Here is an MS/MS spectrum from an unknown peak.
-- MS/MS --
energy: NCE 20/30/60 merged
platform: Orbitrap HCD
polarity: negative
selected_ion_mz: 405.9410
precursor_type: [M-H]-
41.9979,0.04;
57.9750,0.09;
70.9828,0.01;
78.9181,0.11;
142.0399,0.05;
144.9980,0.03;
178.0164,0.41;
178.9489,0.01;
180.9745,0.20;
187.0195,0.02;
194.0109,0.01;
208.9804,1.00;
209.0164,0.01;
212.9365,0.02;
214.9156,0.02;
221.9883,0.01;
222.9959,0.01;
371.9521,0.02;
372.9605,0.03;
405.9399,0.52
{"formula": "C16H11BrClN3OS", "smiles": "O=C(CSc1n[nH]c(-c2ccccc2Cl)n1)c1ccc(Br)cc1"}
